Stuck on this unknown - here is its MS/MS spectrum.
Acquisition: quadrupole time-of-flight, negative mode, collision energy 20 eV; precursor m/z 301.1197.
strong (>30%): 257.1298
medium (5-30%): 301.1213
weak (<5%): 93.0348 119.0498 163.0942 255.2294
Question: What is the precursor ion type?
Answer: [M-H]-
Question: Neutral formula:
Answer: C16H18N2O4
Question: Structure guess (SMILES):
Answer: COc1ccccc1C1CCCN1Cc1nc(C(=O)O)co1
